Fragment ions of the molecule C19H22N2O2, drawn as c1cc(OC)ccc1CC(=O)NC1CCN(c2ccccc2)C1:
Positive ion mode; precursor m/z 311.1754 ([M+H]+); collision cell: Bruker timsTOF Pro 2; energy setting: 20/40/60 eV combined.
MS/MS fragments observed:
# peak_mz;int;annotation
77.0390;0.16;C6H5+
91.0547;0.08;C7H7+
104.0499;0.09;C7H6N+
121.0653;1.00;C8H9O+
144.0813;0.07;C10H10N+
146.0969;0.53;C10H12N+
163.1236;0.21;C10H15N2+
311.1758;0.93;C19H23N2O2+
